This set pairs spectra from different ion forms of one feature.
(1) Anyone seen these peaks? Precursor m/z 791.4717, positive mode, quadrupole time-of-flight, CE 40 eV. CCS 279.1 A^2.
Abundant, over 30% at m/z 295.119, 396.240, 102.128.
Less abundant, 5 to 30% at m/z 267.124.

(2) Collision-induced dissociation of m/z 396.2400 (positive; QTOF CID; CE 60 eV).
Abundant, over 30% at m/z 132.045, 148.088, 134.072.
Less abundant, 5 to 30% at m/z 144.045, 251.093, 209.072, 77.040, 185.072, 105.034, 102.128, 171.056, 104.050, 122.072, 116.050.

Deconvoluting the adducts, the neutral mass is 395.2322 from 791.4717 as [2M+H]+, 395.2327 from 396.2400 as [M+H]+.
1. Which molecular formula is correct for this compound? C22H29N5O2
2. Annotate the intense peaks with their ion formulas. from the [2M+H]+ precursor, 396.240 C22H30N5O2+, 295.119 C16H15N4O2+, 267.124 C15H15N4O+, 102.128 C6H16N+
3. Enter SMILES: CCCN(C(=O)c1ccccc1NCc1cc(-c2cnn(C)c2C)no1)C(C)C
